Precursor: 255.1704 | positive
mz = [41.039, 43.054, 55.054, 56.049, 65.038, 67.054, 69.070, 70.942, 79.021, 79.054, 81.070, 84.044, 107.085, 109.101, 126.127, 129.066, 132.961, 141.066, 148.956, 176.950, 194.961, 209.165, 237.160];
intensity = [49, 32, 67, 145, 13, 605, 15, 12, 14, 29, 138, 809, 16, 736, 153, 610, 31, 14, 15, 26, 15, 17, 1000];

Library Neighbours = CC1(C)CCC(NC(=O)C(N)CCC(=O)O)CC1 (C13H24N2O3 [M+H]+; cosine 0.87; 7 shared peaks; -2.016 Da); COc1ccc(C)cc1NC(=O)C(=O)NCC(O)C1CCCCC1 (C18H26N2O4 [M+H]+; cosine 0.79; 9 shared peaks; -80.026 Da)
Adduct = [M+H]+
Candidate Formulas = C13H22N2O3 (+0.3 ppm), C11H24F2N2S (+1.2 ppm), C8H23ClN6O (+3.7 ppm), C10H23FN2O4 (-4.2 ppm), C7H23N6O2P (+4.4 ppm)
Formula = C13H22N2O3
Precursor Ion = C13H23N2O3+
Fragments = 237.160 C13H21N2O2+, 129.066 C5H9N2O2+, 126.127 C8H16N+, 109.101 C8H13+, 84.044 C4H6NO+, 81.070 C6H9+, 67.054 C5H7+, 56.049 C3H6N+
Smiles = CC1CCCC(O)(CNC(=O)C2CCC(=O)N2)C1
Instrument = Orbitrap ID-X, MSn scans merged into one pseudo-MS2
Collision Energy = NCE 15/20/40/60 merged
